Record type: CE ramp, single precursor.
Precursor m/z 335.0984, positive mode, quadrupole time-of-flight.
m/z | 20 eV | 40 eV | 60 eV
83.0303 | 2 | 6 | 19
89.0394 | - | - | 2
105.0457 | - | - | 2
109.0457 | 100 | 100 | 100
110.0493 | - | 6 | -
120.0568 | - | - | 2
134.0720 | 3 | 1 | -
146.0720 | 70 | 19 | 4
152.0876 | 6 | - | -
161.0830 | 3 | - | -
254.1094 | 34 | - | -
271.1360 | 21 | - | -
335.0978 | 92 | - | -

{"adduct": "[M+H]+", "formula": "C15H15FN4O2S", "name": "N-{2-[(3-cyanopyridin-2-yl)amino]ethyl}-1-(3-fluorophenyl)methanesulfonamide", "smiles": "c1ccnc(NCCNS(=O)(=O)Cc2cccc(F)c2)c1C#N"}
